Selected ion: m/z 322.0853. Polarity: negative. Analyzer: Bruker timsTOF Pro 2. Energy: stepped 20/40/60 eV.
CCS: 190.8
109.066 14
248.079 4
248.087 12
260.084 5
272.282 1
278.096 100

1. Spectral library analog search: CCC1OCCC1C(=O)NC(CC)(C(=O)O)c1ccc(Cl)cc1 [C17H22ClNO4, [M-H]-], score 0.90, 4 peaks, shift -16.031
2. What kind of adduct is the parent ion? [M-H]-
3. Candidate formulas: C16H18ClNO4 (+0.4 ppm), C10H13N9O2S (+4.0 ppm), C7H17ClF3N7S (+5.9 ppm); 64 CHNOPSFCl formulas within 10 ppm
4. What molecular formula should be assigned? C16H18ClNO4
5. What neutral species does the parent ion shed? CO2 (carbon dioxide) to 278.096
6. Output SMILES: O=C(O)C(NC(=O)C1CC12CCOCC2)c1ccc(Cl)cc1
